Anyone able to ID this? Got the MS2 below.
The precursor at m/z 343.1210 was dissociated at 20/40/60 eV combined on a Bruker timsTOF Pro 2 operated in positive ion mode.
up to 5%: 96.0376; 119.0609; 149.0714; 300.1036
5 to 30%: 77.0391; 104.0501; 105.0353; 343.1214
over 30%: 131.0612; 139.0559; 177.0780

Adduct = [M+H]+
Formula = C17H15FN4O3
Name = (1-phenyl-1H-1,2,3,4-tetrazol-5-yl)methyl 2-(3-fluoro-4-methoxyphenyl)acetate
Smiles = COc1ccc(CC(=O)OCc2nnnn2-c2ccccc2)cc1F
